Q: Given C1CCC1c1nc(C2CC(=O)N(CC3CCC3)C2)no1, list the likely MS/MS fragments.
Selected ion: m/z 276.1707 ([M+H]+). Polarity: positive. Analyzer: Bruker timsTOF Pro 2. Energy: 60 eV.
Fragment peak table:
# High (above 30% of base peak)
84.045 [C4H6NO+]; 84.057; 126.067 [C5H8N3O+]
# Mid (5-30%)
80.014 [C4H2NO+]; 80.050 [C5H6N+]; 81.044 [C4H5N2+]; 81.059; 83.062; 94.065 [C6H8N+]; 97.055; 98.070; 99.056; 109.039 [C5H5N2O+]; 110.071 [C5H8N3+]; 111.054 [C5H7N2O+]; 146.072 [C8H8N3+]
Ion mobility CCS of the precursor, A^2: 171.0
